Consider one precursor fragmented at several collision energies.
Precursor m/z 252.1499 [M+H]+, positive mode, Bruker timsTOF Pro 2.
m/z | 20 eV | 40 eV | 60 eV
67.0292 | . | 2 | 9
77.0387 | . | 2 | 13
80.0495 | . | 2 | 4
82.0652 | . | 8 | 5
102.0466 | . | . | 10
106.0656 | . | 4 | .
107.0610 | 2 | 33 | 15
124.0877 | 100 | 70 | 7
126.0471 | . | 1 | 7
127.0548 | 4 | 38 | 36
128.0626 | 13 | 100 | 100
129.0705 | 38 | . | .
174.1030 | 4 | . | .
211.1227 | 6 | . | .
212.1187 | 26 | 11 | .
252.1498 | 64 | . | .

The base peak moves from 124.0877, C6H10N3+, at the lowest energy to 128.0626, C10H8+, at the highest.
Formula	C16H17N3
Name	4,6-dimethyl-N-(1-phenylbut-3-yn-1-yl)pyrimidin-2-amine
Smiles	C#CCC(Nc1nc(C)cc(C)n1)c1ccccc1
